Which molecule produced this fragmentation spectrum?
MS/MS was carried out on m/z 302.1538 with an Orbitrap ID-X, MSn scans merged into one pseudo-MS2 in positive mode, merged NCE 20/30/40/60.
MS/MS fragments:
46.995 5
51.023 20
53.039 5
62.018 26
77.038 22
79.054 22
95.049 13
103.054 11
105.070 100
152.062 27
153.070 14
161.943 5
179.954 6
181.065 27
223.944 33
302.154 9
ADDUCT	[M+H]+
PRECURSOR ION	C21H20NO+
FORMULA	C21H19NO
RDBE	13
GROUPS	amide, benzene ring
NAME	N-(4-methylbenzyl)biphenyl-4-carboxamide
SMILES	Cc1ccc(CNC(=O)c2ccc(-c3ccccc3)cc2)cc1
